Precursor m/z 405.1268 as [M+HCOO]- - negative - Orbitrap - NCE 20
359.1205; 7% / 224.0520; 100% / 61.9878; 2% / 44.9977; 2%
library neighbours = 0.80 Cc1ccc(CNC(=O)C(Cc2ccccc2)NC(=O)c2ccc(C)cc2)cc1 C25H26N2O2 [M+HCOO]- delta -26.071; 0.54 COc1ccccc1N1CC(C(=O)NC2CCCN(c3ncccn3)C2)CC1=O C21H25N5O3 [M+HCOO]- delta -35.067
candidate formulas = C19H18F2N2O3 (+0.1 ppm), C11H20ClF3N6O2 (-0.7 ppm), C15H22F5O2P (+2.3 ppm), C13H19F2N6O2P (+3.0 ppm); 48 CHNOPSFCl formulas within 5 ppm
formula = C19H18F2N2O3
fragments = 359.1205 C19H17F2N2O3-
smiles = COc1ccc(N2CC(C(=O)NCc3cc(F)cc(F)c3)CC2=O)cc1
